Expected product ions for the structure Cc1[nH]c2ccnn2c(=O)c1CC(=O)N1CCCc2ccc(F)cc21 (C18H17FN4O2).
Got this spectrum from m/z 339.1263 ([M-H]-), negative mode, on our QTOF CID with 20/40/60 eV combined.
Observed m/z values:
188.047=100 = C9H6N3O2-
160.052=46 = C8H6N3O-
339.128=42 = C18H16FN4O2-
132.049=11
146.041=9 = C9H5FN-
150.072=8 = C9H9FN-
148.057=7 = C9H7FN-
106.042=3 = C5H4N3-
90.035=3 = C6H4N-
131.038=3
CCS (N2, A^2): 176.4
